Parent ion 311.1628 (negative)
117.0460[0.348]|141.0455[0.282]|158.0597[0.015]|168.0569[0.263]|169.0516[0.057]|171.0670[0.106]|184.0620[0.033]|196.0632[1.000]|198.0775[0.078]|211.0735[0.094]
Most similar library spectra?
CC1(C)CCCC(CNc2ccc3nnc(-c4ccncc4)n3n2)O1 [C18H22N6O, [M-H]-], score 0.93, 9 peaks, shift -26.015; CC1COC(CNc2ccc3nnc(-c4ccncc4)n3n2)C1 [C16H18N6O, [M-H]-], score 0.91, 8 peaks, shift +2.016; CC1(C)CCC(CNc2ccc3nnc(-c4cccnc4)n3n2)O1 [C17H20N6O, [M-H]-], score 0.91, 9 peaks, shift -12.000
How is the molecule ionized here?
[M-H]-
Give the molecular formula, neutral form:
C16H20N6O
Annotate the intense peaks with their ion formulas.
211.0735 C10H7N6-; 198.0775 C10H8N5-; 196.0632 C10H6N5-
Functional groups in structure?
alcohol, pyridine
Deduced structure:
CC(C)CC(O)CNc1ccc2nnc(-c3ccncc3)n2n1
Instrument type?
Bruker timsTOF Pro 2
Energy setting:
40 eV
Collision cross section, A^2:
177.5
